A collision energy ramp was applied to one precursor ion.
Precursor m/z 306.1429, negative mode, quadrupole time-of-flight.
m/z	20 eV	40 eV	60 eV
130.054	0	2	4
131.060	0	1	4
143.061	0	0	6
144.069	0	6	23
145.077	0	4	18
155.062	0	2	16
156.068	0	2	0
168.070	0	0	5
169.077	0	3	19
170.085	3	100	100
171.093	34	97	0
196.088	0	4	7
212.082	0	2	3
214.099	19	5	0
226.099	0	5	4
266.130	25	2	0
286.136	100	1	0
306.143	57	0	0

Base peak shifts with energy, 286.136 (C16H17FN3O-) first, then 170.085 (C11H10N2-) at the top of the ramp.
{"adduct": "[M-H]-", "formula": "C16H19F2N3O", "smiles": "Cc1c(C(=O)NCCC(C)(F)F)ccc2cnc(C3CC3)n12", "name": "3-cyclopropyl-N-(3,3-difluorobutyl)-5-methylimidazo[1,5-a]pyridine-6-carboxamide"}
